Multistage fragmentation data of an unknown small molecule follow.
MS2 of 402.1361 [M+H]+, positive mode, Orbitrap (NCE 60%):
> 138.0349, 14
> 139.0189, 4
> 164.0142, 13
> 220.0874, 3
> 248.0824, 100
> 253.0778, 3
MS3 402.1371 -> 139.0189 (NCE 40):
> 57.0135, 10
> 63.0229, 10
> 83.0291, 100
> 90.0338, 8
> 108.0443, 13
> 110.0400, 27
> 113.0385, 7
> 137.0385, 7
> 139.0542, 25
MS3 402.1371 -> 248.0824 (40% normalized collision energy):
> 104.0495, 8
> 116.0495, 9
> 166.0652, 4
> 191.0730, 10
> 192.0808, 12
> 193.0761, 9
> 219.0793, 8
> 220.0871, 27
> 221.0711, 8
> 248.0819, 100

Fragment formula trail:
C22H17FN5O2+ -(C7H7FN2O)-> C15H10N3O+
1. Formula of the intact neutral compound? C22H16FN5O2
2. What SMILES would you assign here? O=C(N)c1cc(NC(=O)c2cn(-c3ccccc3)nc2-c2ccncc2)ccc1F
